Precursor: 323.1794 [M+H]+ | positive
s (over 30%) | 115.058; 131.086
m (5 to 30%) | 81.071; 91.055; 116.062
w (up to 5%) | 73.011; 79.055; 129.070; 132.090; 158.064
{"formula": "C17H26N2O2S", "smiles": "CC1(CNC(=O)NC(CCCO)c2ccccc2)CCCS1", "instrument": "Bruker timsTOF Pro 2", "collision_energy": "40 eV", "ccs": "176.7"}
